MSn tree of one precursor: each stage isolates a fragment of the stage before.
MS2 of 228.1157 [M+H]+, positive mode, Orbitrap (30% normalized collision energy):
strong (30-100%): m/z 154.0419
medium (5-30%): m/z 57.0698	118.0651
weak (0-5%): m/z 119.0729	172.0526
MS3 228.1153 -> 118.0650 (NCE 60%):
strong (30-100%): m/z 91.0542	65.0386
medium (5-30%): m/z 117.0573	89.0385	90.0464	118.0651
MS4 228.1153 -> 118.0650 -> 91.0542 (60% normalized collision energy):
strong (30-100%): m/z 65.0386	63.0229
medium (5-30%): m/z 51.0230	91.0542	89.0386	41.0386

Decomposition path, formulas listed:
C12H19ClNO+ -(C4H11ClO)-> C8H8N+ -(CHN)-> C7H7+
{"formula": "C12H18ClNO", "class": "Benzenoids > Benzene and substituted derivatives > Halobenzenes", "smiles": "c1(Cl)ccccc1C(O)CNC(C)(C)C"}
